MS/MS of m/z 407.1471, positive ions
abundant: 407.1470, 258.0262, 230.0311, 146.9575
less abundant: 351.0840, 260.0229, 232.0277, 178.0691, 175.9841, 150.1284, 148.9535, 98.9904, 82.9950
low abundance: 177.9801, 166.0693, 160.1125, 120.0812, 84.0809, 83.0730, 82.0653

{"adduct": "[M+H]+", "neutral_mass": "406.1385", "formula": "C20H26N2O3S2", "fragments": "258.0262 C10H12NO3S2+, 230.0311 C9H12NO2S2+, 175.9841 C5H6NO2S2+, 150.1284 C10H16N+, 146.9575 C4H3O2S2+", "diagnostic_ions": "84.0809 = tetrahydropyridinium (piperidine type)", "name": "N-[2-(butan-2-yl)phenyl]-1-(thiophene-2-sulfonyl)piperidine-3-carboxamide", "smiles": "C1CCN(S(=O)(=O)c2cccs2)CC1C(=O)Nc1ccccc1C(C)CC", "instrument": "Bruker timsTOF Pro 2", "collision_energy": "stepped 20/40/60 eV", "ccs": "189.3"}
